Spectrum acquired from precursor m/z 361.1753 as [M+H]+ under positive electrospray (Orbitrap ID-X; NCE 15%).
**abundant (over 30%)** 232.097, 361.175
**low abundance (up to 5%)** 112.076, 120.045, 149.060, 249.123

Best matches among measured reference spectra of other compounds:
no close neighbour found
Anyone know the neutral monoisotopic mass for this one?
360.1685
Deduce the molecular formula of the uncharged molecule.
C19H24N2O5
Any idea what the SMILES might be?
O=C(O)C1CCN(C(=O)c2ccc(NC(=O)C3CCCOC3)cc2)CC1
Name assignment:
1-[4-(oxane-3-amido)benzoyl]piperidine-4-carboxylic acid
